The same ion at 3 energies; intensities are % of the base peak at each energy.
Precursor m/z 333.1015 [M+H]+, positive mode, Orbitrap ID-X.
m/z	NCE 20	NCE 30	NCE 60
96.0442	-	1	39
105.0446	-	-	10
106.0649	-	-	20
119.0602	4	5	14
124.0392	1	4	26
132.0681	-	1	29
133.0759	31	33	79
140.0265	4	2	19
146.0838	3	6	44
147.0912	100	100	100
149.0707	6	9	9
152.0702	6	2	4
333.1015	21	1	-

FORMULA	C15H16N4O3S
SMILES	CN1c2ccccc2N(CCNC(=O)c2ccccn2)S1(=O)=O
